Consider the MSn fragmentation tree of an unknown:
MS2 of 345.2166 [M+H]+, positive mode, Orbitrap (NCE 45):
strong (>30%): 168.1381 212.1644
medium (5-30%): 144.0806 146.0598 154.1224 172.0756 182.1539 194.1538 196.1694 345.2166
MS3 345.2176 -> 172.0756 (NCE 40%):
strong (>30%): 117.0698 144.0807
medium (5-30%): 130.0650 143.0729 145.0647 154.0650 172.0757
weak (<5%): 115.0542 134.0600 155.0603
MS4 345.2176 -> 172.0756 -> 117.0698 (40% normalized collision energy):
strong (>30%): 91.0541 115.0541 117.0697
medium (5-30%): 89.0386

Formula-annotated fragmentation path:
C20H29N2O3+ -(C9H19NO2)-> C11H10NO+ -(C2HNO)-> C9H9+
Give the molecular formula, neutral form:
C20H28N2O3
Write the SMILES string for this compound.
OC(COc1ccc2cc[nH]c2c1)CN1CCC2(CCOCC2)CC1
